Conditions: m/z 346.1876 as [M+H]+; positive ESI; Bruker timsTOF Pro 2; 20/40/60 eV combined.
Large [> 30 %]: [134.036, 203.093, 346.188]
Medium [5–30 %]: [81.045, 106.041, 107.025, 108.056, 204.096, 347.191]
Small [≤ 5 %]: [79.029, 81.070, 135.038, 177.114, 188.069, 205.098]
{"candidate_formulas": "C17H23N5O3 (+0.7 ppm), C16H28ClN3O3 (-4.6 ppm), C14H29F2NO4S (+5.2 ppm); 37 CHNOPSFCl formulas within 10 ppm", "formula": "C17H23N5O3", "smiles": "CC(C)c1nnc2ccc(NC(=O)NC3CCC(C(=O)O)CC3)cn12", "name": "4-({[3-(propan-2-yl)-[1,2,4]triazolo[4,3-a]pyridin-6-yl]carbamoyl}amino)cyclohexane-1-carboxylic acid"}
